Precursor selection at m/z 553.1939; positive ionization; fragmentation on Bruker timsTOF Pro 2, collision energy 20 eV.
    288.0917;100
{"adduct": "[2M+Na]+", "formula": "C13H13F2N3O", "fragments": "288.0917 C13H13F2N3NaO+"}
